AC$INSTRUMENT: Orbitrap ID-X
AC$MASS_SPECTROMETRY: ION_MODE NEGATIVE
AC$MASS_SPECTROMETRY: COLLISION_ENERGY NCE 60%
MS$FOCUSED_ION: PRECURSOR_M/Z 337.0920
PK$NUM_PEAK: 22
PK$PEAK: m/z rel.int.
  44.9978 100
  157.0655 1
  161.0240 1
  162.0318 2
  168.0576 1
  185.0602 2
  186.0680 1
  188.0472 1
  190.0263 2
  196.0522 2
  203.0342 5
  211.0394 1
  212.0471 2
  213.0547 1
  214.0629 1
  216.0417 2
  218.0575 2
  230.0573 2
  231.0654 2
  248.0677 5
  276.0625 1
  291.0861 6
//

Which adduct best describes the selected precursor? [M+HCOO]-. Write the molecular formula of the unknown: C15H16O6. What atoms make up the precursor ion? C16H17O8-. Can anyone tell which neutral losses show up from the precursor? CH2O2 (formic acid from the adduct) to 291.0861. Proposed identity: Altenuene. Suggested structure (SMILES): c12cc(OC)cc(O)c1C(=O)OC1(C)CC(O)C(O)C=C21.
